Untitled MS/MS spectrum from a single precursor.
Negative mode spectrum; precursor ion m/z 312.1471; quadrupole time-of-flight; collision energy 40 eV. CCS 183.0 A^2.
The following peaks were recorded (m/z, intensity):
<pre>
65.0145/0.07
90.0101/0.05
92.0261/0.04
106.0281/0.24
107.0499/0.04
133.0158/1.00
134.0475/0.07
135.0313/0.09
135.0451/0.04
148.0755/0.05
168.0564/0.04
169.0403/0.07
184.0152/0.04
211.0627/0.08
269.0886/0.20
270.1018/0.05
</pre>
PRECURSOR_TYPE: [M-H]-. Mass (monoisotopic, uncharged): 313.1539. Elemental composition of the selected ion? C16H18N5O2-. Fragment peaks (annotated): 270.1018 C13H12N5O2-, 148.0755 C9H10NO-, 135.0451 C8H7O2-, 135.0313 C5H3N4O-, 134.0475 C5H4N5-, 133.0158 C5HN4O-, 92.0261 C4H2N3-, 90.0101 C4N3-. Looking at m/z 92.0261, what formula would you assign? C4H2N3-. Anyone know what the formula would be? C16H19N5O2. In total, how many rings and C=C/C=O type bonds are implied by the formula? 10. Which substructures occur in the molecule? methoxy; nitrile; urea; benzene ring; pyrazole. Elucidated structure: COc1cccc(CNC(=O)Nc2nn(C(C)C)cc2C#N)c1.
